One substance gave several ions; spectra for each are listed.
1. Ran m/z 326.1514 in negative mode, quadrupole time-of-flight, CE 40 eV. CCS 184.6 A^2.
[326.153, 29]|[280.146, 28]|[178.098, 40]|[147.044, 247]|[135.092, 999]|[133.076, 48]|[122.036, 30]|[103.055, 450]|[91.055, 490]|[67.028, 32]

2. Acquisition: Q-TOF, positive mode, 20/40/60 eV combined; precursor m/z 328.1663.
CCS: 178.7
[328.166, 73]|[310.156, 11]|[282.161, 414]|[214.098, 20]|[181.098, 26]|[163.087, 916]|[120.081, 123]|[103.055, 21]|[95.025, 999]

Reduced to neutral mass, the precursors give 327.1587 from 326.1514 as [M-H]-; 327.1590 from 328.1663 as [M+H]+.
- Provide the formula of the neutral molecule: C18H21N3O3
- Assign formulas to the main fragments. from the [M+H]+ precursor, 282.161 C17H20N3O+; 163.087 C9H11N2O+; 120.081 C8H10N+; 95.025 C4H3N2O+
- Translate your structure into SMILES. O=C(NC(Cc1ccccc1)C(=O)O)c1ccn(C2CCCC2)n1
